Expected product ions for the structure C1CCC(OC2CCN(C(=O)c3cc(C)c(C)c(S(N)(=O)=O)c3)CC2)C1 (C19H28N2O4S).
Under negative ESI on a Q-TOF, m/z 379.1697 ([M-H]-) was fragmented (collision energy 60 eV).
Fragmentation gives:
77.9656 39
78.9736 62
79.9815 100
83.0503 30
163.0870 55
183.0357 19
229.1348 13
230.1185 13
293.0975 16
316.1935 21
318.1538 15
379.1717 14
CCS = 205.0
